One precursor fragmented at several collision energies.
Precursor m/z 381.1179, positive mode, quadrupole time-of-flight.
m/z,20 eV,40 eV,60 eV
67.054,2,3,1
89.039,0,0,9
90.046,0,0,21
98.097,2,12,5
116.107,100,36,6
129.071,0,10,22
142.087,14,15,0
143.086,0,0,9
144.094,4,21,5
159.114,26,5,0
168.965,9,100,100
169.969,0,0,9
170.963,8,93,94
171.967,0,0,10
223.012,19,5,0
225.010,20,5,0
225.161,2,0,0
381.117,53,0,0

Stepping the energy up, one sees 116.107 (C6H14NO+) lose its lead to 168.965 (C7H6Br+).
What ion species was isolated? [M+H]+. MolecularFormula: C18H25BrN2O2. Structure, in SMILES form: O=C(NC(c1ccc(Br)cc1)C1CCC1)N1CCC(CO)CC1. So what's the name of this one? N-[(4-bromophenyl)(cyclobutyl)methyl]-4-(hydroxymethyl)piperidine-1-carboxamide.
